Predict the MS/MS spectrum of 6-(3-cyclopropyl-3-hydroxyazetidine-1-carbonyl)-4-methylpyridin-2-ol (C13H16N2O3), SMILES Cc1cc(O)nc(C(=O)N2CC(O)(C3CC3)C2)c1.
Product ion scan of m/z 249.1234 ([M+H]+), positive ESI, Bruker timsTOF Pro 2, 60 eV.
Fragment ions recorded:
80.050 (int. 67.2), 108.045 (int. 100.0)
CCS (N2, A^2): 158.1
